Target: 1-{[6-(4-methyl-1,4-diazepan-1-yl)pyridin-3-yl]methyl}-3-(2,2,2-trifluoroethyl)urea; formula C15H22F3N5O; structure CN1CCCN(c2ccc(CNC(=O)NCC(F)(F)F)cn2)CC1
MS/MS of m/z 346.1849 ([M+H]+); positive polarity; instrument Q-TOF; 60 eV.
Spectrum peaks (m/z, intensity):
peaks = [(162.067, 100, "C8H8N3O+"), (190.098, 29, "C10H12N3O+"), (136.088, 18), (133.040, 13, "C7H5N2O+"), (72.081, 11, "C4H10N+"), (107.061, 10), (120.069, 10), (119.061, 9, "C4H8FN2O+")]
CCS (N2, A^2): 175.7
